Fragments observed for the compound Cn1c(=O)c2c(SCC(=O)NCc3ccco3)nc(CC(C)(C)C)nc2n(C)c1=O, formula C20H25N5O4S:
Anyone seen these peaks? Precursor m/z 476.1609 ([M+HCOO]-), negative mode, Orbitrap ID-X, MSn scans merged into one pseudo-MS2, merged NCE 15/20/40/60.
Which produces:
- large [over 30%]: 250.102,259.120 [C13H15N4O2-],277.076 [C12H13N4O2S-],307.123 [C14H19N4O2S-],356.173,430.155 [C20H24N5O4S-]
- medium [5 to 30%]: 44.998,72.975 [C2HOS-],168.012 [C7H6NO2S-],204.053,220.055,236.086,271.156,276.147,277.131,293.108 [C13H17N4O2S-]
